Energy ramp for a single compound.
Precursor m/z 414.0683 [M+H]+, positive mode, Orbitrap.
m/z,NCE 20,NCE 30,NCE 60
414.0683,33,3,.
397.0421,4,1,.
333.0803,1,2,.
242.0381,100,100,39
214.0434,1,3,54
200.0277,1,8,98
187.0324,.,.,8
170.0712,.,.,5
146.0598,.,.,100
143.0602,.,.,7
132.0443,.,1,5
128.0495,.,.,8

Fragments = 242.0381 C12H8N3OS+, 214.0434 C11H8N3S+, 200.0277 C10H6N3S+
Formula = C18H15N5O3S2
Smiles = NS(=O)(=O)c1ccc(NC(=O)CSc2nnc3ccc4ccccc4n23)cc1
